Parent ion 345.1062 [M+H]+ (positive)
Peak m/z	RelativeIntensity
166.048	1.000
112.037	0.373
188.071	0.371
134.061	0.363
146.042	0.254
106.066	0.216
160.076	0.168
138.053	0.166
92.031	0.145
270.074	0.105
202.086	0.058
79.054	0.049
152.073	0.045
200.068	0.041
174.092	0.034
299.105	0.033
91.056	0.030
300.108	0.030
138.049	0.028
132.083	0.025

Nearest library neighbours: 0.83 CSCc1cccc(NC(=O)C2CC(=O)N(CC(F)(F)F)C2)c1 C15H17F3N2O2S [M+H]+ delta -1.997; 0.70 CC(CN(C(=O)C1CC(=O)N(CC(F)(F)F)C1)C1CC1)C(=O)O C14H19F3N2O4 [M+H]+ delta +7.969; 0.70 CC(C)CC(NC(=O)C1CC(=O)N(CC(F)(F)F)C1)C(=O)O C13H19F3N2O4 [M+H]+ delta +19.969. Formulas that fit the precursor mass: C15H15F3N2O4 (+1.5 ppm), C13H26ClO4PS (+3.3 ppm), C12H15F2N6O2P (+7.9 ppm); 92 CHNOPSFCl formulas within 10 ppm. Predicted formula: C15H15F3N2O4. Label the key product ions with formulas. 188.071 C11H10NO2+, 166.048 C6H7F3NO+, 160.076 C10H10NO+, 138.053 C5H7F3N+, 112.037 C3H5F3N+. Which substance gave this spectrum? 2-{3-[5-oxo-1-(2,2,2-trifluoroethyl)pyrrolidine-3-amido]phenyl}acetic acid. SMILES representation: O=C(O)Cc1cccc(NC(=O)C2CC(=O)N(CC(F)(F)F)C2)c1. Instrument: Bruker timsTOF Pro 2. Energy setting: 40 eV. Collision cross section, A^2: 167.4.
